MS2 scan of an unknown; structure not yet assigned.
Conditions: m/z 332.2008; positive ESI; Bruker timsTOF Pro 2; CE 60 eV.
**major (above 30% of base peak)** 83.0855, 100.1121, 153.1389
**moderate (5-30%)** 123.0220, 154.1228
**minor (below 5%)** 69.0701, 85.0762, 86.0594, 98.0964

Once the [M+H]+ adduct is accounted for, M = 332.2008 - 1.0073 = 331.1935 Da.
Mass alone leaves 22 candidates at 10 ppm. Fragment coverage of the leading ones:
C13H23F2N7O +0.9 ppm, 100%
C15H29N3O3S +1.7 ppm, 100%
C16H22FN7 +4.4 ppm, 100%
Fragment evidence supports C15H29N3O3S and C16H22FN7 equally; accepted formula C15H29N3O3S at +1.7 ppm with RDBE 3.
Working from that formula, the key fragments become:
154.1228 C9H16NO+, loss of C6H14N2O2S
153.1389 C9H17N2+, loss of C6H13NO3S
123.0220 C2H7N2O2S+, loss of C13H23NO
100.1121 C6H14N+, loss of C9H16N2O3S
85.0762 C4H9N2+, loss of C11H21NO3S
83.0855 C6H11+, loss of C9H19N3O3S
69.0701 C5H9+, loss of C10H21N3O3S
Result: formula C15H29N3O3S, SMILES C(CNS(=O)(=O)N1CCCC(C)C1)NC(=O)CC1CCCC1
